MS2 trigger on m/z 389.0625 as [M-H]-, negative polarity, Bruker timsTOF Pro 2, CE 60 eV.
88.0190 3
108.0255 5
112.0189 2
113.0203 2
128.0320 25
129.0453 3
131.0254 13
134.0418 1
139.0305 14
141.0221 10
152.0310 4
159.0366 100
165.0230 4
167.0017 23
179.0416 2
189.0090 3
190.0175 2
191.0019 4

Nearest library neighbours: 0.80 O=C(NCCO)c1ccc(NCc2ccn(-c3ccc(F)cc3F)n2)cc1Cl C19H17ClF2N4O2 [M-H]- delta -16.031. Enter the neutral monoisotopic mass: 390.0695. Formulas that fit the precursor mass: C18H13ClF2N4O2 (+0.7 ppm), C13H13ClF6N4O (+4.0 ppm), C17H17ClF2O6 (+4.1 ppm), C17H16FN4O2PS (-4.6 ppm), C14H19Cl2F3N2O3 (-6.9 ppm); 210 CHNOPSFCl formulas within 10 ppm. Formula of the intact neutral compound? C18H13ClF2N4O2. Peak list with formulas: 167.0017 C7H4ClN2O-; 159.0366 C9H4FN2-; 139.0305 C9H3N2-. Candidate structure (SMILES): CC(=O)Nc1ccc(Cl)cc1NC(=O)c1cnn(-c2ccc(F)cc2F)c1.
